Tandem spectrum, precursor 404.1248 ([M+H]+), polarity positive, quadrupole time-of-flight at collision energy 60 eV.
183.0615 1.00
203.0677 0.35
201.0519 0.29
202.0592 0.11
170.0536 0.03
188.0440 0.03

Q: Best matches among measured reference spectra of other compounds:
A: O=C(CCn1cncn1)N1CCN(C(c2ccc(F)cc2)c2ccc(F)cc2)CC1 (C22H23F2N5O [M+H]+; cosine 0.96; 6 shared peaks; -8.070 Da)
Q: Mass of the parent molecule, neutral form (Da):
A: 403.1166
Q: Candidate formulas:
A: C28H15F2N (+0.7 ppm), C20H19F2N3O2S (+2.3 ppm), C15H22FN5O3S2 (+6.7 ppm), C15H24ClF2NO7 (-8.5 ppm); 166 CHNOPSFCl formulas within 10 ppm
Q: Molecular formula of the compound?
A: C20H19F2N3O2S
Q: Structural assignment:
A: O=c1[nH]nc(SC(c2ccc(F)cc2)c2ccc(F)cc2)n1CC1CCCO1
